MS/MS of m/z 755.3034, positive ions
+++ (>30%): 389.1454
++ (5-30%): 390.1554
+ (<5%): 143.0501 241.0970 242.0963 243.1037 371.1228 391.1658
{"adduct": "[2M+Na]+", "neutral_mass": "366.1580", "formula": "C21H22N2O4", "groups": "ester, amide, phenol, methoxy, benzene ring, indole", "smiles": "COC(=O)C(Cc1c[nH]c2ccccc12)NC(=O)CCc1ccccc1O", "instrument": "Bruker timsTOF Pro 2", "collision_energy": "60 eV", "ccs": "262.2"}
